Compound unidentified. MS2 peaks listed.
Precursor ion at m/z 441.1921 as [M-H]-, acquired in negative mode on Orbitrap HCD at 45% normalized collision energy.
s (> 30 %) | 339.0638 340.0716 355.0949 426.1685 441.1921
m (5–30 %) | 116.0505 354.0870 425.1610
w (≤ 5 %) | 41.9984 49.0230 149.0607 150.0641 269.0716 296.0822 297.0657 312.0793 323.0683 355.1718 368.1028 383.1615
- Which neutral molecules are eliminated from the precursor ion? CH3 (a methyl radical) to 426.1685
- Class-specific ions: 41.9984 = cyanate
- Write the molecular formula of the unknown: C26H26N4O3
- In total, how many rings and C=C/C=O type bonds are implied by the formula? 16
- What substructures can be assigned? imide; methoxy; tertiary amine; benzene ring; indole
- Structure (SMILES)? COc1ccc2c(c1)c(C1=C(c3c[nH]c4ccccc34)C(=O)NC1=O)cn2CCCN(C)C
